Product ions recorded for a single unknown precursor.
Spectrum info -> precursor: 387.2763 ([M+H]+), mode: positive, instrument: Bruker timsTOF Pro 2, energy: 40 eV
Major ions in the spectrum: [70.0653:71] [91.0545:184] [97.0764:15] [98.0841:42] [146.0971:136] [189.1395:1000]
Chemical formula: C22H34N4O2. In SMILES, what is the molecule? CCNC(=O)CC1CCCCN1C(=O)CN1CCN(Cc2ccccc2)CC1. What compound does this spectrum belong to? 2-{1-[2-(4-benzylpiperazin-1-yl)acetyl]piperidin-2-yl}-N-ethylacetamide.
